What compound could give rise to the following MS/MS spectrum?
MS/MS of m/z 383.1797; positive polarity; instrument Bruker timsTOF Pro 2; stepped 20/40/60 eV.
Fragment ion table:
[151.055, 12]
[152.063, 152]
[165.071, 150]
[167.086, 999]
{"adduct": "[M+H]+", "formula": "C22H26N2O2S", "name": "2-[(diphenylmethyl)sulfanyl]-N-[3-oxo-3-(pyrrolidin-1-yl)propyl]acetamide", "smiles": "C(=O)(CCNC(=O)CSC(c1ccccc1)c1ccccc1)N1CCCC1"}
